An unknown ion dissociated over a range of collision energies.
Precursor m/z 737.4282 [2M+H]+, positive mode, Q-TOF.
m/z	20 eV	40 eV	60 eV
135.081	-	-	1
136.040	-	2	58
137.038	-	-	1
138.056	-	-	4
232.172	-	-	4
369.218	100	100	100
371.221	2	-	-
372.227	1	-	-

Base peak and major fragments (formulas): 369.218 C22H29N2O3+, 136.040 C7H6NO2+
Formula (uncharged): C22H28N2O3
In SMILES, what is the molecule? CCOc1ccc(CCC2CCN(C(=O)c3ccc(=O)n(C)c3)CC2)cc1
